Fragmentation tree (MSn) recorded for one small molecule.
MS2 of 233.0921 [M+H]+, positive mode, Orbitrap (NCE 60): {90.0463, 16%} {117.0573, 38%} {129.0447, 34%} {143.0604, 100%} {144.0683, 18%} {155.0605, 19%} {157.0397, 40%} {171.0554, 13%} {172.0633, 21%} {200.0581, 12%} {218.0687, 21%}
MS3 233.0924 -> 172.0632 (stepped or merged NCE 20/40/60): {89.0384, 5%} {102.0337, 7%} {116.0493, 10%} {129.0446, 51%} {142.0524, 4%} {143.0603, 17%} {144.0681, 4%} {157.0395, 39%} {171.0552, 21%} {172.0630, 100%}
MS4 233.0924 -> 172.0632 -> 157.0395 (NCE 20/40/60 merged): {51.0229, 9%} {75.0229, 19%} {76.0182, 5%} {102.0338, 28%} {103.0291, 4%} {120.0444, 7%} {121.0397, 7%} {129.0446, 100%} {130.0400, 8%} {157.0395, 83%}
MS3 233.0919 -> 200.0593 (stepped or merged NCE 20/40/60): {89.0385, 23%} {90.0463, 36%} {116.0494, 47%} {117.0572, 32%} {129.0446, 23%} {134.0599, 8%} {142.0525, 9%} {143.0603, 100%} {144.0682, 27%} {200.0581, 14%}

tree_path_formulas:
C12H13N2O3+ -(C2H5O2)-> C10H8N2O+ -(CH3)-> C9H5N2O+
C12H13N2O3+ -(CH5O)-> C11H8N2O2+
Molecular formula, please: C12H12N2O3. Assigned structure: COc1ccc(C)cc1-n1ccc(C(=O)O)n1. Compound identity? 1-(2-methoxy-5-methylphenyl)-1H-pyrazole-3-carboxylic acid.
